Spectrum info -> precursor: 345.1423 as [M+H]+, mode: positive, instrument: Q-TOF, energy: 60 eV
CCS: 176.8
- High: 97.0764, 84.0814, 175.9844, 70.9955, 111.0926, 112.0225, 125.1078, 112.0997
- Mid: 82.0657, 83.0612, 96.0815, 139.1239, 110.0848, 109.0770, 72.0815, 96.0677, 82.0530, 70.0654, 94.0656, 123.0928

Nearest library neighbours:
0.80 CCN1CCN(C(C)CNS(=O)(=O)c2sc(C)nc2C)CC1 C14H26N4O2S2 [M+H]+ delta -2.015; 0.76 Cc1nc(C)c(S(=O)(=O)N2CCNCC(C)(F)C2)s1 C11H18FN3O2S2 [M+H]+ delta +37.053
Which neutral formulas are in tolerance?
C11H25FN4O3S2 (-0.5 ppm), C20H22FO2P (+2.6 ppm), C14H24N4O2S2 (+2.8 ppm); 71 CHNOPSFCl formulas within 10 ppm
What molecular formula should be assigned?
C14H24N4O2S2
Can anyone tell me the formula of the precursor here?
C14H25N4O2S2+
Formula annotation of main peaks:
175.9844 C5H6NO2S2+; 112.0225 C5H6NS+; 111.0926 C6H11N2+; 97.0764 C5H9N2+; 84.0814 C5H10N+
Functional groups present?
tertiary amine, sulfonamide, piperazine, thiazole
Structure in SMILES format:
CCN1CCN(C2CN(S(=O)(=O)c3sc(C)nc3C)C2)CC1
